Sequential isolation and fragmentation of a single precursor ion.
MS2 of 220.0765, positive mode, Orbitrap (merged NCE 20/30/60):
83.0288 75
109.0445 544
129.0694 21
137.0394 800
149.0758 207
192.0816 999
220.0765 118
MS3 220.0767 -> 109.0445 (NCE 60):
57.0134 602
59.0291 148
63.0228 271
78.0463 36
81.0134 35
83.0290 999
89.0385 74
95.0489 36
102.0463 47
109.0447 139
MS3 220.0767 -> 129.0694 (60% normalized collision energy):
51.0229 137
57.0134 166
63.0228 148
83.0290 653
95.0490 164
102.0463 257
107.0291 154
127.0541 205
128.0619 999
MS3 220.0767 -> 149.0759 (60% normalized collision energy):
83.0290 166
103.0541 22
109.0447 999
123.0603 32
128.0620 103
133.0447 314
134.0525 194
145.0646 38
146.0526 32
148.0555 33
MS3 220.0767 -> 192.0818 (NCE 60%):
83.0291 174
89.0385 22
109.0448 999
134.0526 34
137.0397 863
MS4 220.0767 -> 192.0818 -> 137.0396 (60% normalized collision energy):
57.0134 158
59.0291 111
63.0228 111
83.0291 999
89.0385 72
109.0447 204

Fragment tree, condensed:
C12H11FNO2+ -(C5H5NO2)-> C7H6F+
C12H11FNO2+ -(CO)-> C11H11FNO+ -(C3H5N)-> C8H6FO+
{"adduct": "[M+H-H2O]+", "formula": "C12H12FNO3", "smiles": "C(=O)(O)C1(NC(=O)c2cc(C)ccc2F)CC1"}
